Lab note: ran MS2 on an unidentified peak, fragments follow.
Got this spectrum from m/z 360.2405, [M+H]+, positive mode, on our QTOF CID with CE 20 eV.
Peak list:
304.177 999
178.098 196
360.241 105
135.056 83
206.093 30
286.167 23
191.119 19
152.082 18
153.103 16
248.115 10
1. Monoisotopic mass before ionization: 359.2321
2. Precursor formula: C19H30N5O2+
3. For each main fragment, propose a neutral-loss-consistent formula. 304.177 C15H22N5O2+; 178.098 C9H12N3O+; 135.056 C7H7N2O+
4. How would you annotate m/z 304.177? C15H22N5O2+
5. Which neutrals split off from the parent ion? C4H8 (butene) to 304.177
6. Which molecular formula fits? C19H29N5O2
7. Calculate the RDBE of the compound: 8
8. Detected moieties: amide, pyrazole
9. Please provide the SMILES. CC(NC(=O)c1cc(C2CC2)n(C(C)(C)C)n1)c1nc(C(C)(C)C)no1
